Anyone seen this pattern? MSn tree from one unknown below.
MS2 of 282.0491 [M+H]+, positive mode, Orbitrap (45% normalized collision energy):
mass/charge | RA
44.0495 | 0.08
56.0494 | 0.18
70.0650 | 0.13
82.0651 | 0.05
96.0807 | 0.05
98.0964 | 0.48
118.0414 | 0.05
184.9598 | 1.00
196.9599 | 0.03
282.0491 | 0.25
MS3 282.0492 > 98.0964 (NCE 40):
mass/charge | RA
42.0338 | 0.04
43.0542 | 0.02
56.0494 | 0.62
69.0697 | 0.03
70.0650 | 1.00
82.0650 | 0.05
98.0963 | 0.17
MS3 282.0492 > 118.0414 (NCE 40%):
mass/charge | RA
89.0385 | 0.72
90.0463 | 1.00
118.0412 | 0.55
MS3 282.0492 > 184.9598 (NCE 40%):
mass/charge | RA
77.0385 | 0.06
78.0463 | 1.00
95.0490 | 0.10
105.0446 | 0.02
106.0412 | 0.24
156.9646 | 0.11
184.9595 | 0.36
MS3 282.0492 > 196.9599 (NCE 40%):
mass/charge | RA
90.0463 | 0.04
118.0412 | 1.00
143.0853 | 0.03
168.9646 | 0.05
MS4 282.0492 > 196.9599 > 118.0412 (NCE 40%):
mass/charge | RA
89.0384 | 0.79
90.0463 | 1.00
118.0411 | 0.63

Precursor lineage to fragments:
C13H17BrNO+ -(C7H5BrO)-> C6H12N+
C13H17BrNO+ -(C5H11BrN)-> C8H6O+
C13H17BrNO+ -(C6H11N)-> C7H6BrO+
C13H17BrNO+ -(C5H11N)-> C8H6BrO+ -(Br)-> C8H6O+
Formula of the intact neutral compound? C13H16BrNO. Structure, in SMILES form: Brc1ccc2c(c1)CCC1(CCNCC1)O2.
